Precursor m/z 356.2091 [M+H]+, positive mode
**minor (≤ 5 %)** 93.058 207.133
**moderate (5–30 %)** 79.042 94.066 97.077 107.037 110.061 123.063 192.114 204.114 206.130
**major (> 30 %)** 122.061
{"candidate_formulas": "C17H30N3O3P (-1.8 ppm), C19H25N5O2 (+2.8 ppm), C16H29ClF3N3 (+4.5 ppm); 33 CHNOPSFCl formulas within 10 ppm", "formula": "C19H25N5O2", "groups": "amide; pyrrolidine; pyrimidine", "smiles": "CCc1[nH]ccc1C(=O)N1CCC(c2cc(O)nc(N3CCCC3)n2)C1", "instrument": "Bruker timsTOF Pro 2", "collision_energy": "60 eV", "ccs": "183.4"}
